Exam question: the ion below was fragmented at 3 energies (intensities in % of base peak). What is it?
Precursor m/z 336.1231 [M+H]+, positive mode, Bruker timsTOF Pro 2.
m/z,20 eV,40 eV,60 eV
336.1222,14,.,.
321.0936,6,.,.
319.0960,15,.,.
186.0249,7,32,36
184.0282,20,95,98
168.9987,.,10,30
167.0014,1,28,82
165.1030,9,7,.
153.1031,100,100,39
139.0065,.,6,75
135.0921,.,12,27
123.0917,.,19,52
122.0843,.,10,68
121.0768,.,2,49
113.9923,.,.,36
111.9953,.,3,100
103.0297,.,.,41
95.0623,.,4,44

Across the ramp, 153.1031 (C8H13N2O+) is the base peak at the low end and 111.9953 (C5H3ClN+) at the high end.
FRAGMENTS	319.0960 C15H16ClN4O2+, 184.0282 C7H7ClN3O+, 167.0014 C7H4ClN2O+, 153.1031 C8H13N2O+, 139.0065 C6H4ClN2+, 135.0921 C8H11N2+, 123.0917 C7H11N2+, 122.0843 C7H10N2+
FORMULA	C15H18ClN5O2
SMILES	Cn1nccc1C1OCCC1CNc1ncc(C(N)=O)cc1Cl
